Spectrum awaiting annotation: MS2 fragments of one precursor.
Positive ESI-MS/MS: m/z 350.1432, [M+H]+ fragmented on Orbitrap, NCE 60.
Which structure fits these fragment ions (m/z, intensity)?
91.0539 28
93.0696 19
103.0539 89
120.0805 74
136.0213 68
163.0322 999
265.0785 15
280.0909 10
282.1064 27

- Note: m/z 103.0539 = C8H7+
- Loss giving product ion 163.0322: C11H13N3
- Molecular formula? C19H19N5S
- Ring/double-bond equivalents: 13
- What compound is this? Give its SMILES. Cc1nc(NCc2ccccc2Cn2ccnc2)c2c(C)csc2n1
